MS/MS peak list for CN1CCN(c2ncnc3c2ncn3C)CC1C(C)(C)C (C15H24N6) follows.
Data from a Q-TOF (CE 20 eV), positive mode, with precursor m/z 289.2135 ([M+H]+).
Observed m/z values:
140.144 5 C9H18N+
162.078 6 C7H8N5+
176.094 100 C8H10N5+
190.110 2 C9H12N5+
219.136 8 C10H15N6+
232.156 9 C12H18N5+
258.172 9 C14H20N5+
289.214 95 C15H25N6+
